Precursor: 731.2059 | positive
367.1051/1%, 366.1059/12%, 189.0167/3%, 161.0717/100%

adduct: [2M+H]+
neutral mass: 365.0987
formula: C17H14F3N3O3
precursor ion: C34H29F6N6O6+
smiles: CC(NC(=O)c1ccc(OC(F)(F)F)cc1)c1ccc2[nH]c(=O)[nH]c2c1
instrument: Bruker timsTOF Pro 2
collision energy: 60 eV
ccs: 269.3
